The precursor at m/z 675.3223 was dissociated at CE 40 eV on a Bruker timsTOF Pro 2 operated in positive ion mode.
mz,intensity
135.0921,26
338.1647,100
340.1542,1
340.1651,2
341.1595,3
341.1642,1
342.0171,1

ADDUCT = [2M+H]+
FORMULA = C15H23N5O2S
SMILES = O=S(=O)(NCc1cn2c(n1)CCCC2)c1cn(CC(C)C)cn1
